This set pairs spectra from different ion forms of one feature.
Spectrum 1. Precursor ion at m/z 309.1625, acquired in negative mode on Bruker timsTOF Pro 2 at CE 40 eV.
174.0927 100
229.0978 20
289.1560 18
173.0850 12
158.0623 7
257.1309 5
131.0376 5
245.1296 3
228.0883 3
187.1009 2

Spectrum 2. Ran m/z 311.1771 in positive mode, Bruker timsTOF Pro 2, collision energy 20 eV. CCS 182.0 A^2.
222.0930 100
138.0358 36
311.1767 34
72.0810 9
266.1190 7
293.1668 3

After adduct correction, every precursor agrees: 310.1698 from 309.1625 as [M-H]-; 310.1698 from 311.1771 as [M+H]+.
Question: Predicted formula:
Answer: C16H23FN2O3
Question: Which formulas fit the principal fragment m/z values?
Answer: from the [M-H]- precursor, 289.1560 C16H21N2O3-, 229.0978 C13H13N2O2-, 174.0927 C11H12NO-, 173.0850 C11H11NO-, 131.0376 C8H5NO-
Question: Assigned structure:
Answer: CCN(CCO)C(=O)c1ccc(NC(=O)CC(C)C)c(F)c1
